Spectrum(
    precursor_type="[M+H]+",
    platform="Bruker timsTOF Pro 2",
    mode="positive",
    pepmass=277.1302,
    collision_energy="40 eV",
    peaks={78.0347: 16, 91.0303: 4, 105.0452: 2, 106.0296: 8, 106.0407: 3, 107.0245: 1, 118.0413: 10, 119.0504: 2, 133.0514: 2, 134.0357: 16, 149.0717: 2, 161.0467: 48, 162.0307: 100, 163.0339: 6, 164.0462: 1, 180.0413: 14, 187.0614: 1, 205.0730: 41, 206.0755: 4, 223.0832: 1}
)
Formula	C13H16N4O3
Smiles	CC1CCOCCN1C(=O)c1cccn2c(=O)[nH]nc12
Name	8-(5-methyl-1,4-oxazepane-4-carbonyl)-2H,3H-[1,2,4]triazolo[4,3-a]pyridin-3-one
